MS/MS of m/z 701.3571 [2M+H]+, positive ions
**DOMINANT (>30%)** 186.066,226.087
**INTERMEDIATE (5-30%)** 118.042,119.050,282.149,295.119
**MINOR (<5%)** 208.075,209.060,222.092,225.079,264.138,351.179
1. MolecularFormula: C20H22N4O2
2. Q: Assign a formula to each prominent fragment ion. 295.119 C16H15N4O2+; 282.149 C18H20NO2+; 226.087 C14H12NO2+; 186.066 C10H8N3O+; 119.050 C8H7O+
3. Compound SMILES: CC(C)(C)c1ccc(O)c(NC(=O)c2cccc(Cn3cncn3)c2)c1
4. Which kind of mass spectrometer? Bruker timsTOF Pro 2
5. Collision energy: 60 eV
6. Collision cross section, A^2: 264.6
